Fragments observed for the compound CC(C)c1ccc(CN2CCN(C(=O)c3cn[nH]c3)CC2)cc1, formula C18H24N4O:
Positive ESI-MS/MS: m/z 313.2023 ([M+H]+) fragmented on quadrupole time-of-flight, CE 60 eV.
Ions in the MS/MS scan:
77.039 = 16 (C6H5+); 79.055 = 15 (C6H7+)
91.055 = 39 (C7H7+); 105.071 = 100 (C8H9+)
115.055 = 15 (C9H7+); 117.071 = 53 (C9H9+)
118.078 = 34 (C9H10+); 133.102 = 22 (C10H13+)
